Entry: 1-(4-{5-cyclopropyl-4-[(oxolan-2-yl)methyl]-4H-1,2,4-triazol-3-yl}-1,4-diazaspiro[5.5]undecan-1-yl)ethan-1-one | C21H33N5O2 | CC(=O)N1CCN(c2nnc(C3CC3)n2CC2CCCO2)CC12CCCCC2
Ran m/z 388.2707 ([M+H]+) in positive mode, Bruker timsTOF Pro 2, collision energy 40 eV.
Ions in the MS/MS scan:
86.060;19% = C4H8NO+ | 209.140;45% = C10H17N4O+ | 235.155;20% = C12H19N4O+ | 252.182;51% = C12H22N5O+ | 294.192;44% = C14H24N5O2+ | 303.218;43% = C17H27N4O+ | 346.260;100% = C19H32N5O+ | 388.271;21% = C21H34N5O2+
